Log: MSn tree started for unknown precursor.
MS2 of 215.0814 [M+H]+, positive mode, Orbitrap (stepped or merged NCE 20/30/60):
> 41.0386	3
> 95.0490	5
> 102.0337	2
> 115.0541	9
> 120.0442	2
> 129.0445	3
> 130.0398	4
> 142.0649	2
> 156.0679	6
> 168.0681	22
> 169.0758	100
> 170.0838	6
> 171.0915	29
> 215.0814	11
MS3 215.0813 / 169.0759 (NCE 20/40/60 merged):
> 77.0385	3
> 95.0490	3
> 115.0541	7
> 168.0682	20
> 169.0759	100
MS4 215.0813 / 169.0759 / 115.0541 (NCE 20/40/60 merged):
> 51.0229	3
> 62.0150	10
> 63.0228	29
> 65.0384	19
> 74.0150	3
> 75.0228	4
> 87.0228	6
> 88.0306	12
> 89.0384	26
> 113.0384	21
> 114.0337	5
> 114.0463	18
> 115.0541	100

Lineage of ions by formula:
C12H11N2O2+, minus CH2O2 gives C11H9N2+, minus C2H2N2 gives C9H7+
Q: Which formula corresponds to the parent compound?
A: C12H10N2O2
Q: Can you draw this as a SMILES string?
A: O=C(O)c1nc2ccccc2nc1C1CC1
